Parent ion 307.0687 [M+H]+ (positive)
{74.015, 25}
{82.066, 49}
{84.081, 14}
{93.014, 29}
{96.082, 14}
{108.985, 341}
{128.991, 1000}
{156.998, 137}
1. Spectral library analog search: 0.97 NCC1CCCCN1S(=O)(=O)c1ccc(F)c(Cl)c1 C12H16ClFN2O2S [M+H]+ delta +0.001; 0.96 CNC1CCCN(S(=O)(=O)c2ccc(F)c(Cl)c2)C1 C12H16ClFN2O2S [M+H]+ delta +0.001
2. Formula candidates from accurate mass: C12H16ClFN2O2S (+3.0 ppm), C9H15Cl2F3N4 (-3.8 ppm), C7H16F2N4O3S2 (-5.8 ppm), C14H17Cl2FO2 (+8.0 ppm), C8H12FN6O4P (-9.0 ppm); 76 CHNOPSFCl formulas within 10 ppm
3. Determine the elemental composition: C12H16ClFN2O2S
4. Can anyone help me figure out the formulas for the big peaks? 82.066 C5H8N+
5. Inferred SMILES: CN(C)CC1CN(S(=O)(=O)c2cc(F)cc(Cl)c2)C1
6. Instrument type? Bruker timsTOF Pro 2
7. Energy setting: 60 eV
8. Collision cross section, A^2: 165.7
